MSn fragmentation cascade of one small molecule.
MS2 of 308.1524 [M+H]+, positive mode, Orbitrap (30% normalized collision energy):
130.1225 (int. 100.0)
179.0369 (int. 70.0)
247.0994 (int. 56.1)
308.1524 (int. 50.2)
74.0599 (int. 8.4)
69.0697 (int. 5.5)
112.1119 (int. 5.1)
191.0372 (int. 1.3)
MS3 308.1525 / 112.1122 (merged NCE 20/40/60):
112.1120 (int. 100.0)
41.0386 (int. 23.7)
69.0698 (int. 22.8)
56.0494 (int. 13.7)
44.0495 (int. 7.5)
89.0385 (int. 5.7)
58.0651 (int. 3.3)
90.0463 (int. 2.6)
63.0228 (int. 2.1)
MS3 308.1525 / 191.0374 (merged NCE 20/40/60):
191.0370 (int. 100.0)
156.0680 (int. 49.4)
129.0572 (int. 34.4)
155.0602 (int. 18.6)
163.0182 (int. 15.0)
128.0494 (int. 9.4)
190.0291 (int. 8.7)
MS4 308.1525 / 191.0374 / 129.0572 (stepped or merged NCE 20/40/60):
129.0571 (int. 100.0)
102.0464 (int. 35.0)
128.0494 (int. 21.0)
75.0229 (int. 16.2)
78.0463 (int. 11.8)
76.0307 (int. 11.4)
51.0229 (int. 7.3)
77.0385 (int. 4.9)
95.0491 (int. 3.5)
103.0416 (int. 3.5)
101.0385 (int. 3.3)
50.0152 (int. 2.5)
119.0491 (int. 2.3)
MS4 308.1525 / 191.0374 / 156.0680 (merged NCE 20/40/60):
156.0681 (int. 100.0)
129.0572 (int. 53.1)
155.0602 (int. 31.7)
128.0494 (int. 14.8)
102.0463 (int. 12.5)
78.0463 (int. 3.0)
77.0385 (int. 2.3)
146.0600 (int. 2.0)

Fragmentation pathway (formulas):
C16H23ClN3O+, minus C9H9ClN2O gives C7H14N+
C16H23ClN3O+, minus C6H15NO gives C10H8ClN2+, minus CHClN gives C9H7N+
C16H23ClN3O+, minus C6H15NO gives C10H8ClN2+, minus Cl gives C10H8N2+
FORMULA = C16H22ClN3O
SMILES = CC(CCCNCCO)Nc1ccnc2cc(Cl)ccc12
NAME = Cletoquine
